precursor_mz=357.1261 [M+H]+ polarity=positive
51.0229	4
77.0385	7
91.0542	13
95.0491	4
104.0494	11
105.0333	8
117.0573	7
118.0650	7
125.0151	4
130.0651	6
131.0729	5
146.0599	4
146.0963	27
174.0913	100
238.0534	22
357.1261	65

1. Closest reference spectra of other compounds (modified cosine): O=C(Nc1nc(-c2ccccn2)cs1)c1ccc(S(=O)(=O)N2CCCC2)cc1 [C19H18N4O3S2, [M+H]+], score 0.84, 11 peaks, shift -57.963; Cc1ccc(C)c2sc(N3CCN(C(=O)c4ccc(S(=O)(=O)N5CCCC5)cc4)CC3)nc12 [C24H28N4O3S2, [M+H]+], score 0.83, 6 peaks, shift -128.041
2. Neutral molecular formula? C19H20N2O3S
3. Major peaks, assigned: 238.0534 C11H12NO3S+, 118.0650 C8H8N+, 105.0333 C7H5O+, 104.0494 C7H6N+, 91.0542 C7H7+
4. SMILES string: O=C(c1ccc(S(=O)(=O)N2CCCC2)cc1)N1CCc2ccccc21
5. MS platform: Orbitrap ID-X, MSn scans merged into one pseudo-MS2
6. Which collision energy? NCE 20/40/45/60 merged
